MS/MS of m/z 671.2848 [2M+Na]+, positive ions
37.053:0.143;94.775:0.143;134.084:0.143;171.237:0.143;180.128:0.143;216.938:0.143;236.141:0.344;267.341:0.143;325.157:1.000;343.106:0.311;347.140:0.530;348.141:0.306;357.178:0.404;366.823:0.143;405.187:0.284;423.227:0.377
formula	C19H20N2O3
name	methyl 5-[3-(propan-2-yl)-2,3-dihydro-1H-indole-1-carbonyl]pyridine-2-carboxylate
smiles	COC(=O)c1ccc(C(=O)N2CC(C(C)C)c3ccccc32)cn1
instrument	Bruker timsTOF Pro 2
collision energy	40 eV
ccs	291.5
